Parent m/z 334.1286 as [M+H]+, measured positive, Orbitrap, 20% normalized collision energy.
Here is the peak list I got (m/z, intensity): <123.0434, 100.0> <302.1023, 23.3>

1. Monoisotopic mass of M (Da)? 333.1212
2. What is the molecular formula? C17H19NO6
3. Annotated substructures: ester; amide; methoxy; benzene ring; furan
4. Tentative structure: c1(C(=O)Nc2cc(OC)c(OC)cc2C(=O)OC)cc(C)oc1C
